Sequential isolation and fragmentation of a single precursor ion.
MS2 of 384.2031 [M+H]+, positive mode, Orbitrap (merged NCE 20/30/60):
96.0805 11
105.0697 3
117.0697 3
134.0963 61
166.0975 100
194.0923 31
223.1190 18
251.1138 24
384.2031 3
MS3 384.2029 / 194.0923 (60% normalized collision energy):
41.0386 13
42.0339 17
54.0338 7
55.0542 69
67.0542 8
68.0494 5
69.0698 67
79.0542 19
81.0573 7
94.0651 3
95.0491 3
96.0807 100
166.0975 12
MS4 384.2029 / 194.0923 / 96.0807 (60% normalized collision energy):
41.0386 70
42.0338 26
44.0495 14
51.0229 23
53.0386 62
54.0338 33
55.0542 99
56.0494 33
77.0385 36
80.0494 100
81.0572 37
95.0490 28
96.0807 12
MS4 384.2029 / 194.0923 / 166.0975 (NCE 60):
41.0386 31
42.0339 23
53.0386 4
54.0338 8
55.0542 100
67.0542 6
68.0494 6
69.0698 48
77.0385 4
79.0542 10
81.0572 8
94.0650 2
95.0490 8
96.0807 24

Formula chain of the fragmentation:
C20H26N5O3+, minus C11H14N2O gives C9H12N3O2+, minus CO gives C8H12N3O+
1. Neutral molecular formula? C20H25N5O3
2. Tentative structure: c1cccc2c1CCN(C(=O)CNC(=O)Cn1nc3n(c1=O)CCCCC3)C2
